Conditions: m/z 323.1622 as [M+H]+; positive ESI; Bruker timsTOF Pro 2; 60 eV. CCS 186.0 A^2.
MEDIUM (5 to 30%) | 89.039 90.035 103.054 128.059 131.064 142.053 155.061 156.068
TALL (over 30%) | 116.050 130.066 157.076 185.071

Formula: C17H18N6O
Smiles: Cc1ccn(-c2ccc(C(=O)N3CCn4c(C)nnc4C3)cc2)n1
